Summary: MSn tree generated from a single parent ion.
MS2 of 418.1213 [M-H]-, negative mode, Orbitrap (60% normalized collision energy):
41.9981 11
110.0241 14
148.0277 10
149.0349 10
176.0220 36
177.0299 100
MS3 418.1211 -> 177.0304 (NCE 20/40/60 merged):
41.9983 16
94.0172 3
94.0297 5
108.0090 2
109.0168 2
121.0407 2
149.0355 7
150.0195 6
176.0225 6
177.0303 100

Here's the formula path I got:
C20H18F2N3O5- -(C12H13F2NO2)-> C8H5N2O3-
{"formula": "C20H19F2N3O5", "class": "Pyridinecarboxylic acids and derivatives", "smiles": "CC1CCOC2Cn3cc(C(=O)NCc4ccc(F)cc4F)c(=O)c(O)c3C(=O)N12", "name": "Dolutegravir"}
